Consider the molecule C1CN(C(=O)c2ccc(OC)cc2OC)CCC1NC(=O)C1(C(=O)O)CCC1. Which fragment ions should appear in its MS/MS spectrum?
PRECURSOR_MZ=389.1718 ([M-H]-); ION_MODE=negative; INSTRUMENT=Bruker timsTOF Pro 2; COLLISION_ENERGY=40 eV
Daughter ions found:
Ion m/z;int
84.045;28
97.066;253
98.062;999
107.051;22
108.020;26
111.081;31
112.077;113
124.077;82
136.018;88
148.016;146
152.108;784
153.103;24
163.040;156
166.050;20
180.067;143
181.134;188
232.098;96
317.152;91
329.157;23
345.184;409
CCS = 199.9
